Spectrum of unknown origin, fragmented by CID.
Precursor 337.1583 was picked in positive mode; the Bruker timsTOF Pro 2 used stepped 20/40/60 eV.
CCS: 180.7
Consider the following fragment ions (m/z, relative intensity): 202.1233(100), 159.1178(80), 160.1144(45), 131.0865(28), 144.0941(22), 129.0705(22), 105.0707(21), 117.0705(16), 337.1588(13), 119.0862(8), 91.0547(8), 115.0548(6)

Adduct [M+H]+ -> M = 337.1583 - 1.0073 = 336.1510 Da
50 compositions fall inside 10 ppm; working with C17H24N2O3S (+0.8 ppm; RDBE 7).
Fragment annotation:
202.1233 C13H16NO+, loss of C4H9NO2S
159.1178 C12H15+, loss of C5H10N2O3S
144.0941 C11H12+, loss of C6H13N2O3S
131.0865 C10H11+, loss of C7H14N2O3S
129.0705 C10H9+, loss of C7H16N2O3S
117.0705 C9H9+, loss of C8H16N2O3S
105.0707 C8H9+, loss of C9H16N2O3S
Which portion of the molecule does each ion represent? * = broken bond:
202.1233 *C(=O)N1CCc2c(cccc2C(C)C)C1
159.1178 *CCc1c(C*)cccc1C(C)C
117.0705 *c1cccc(C(C)C)c1*
Compound: O=S1(=O)CCN(C(=O)N2CCc3c(cccc3C(C)C)C2)CC1; Formula: C17H24N2O3S
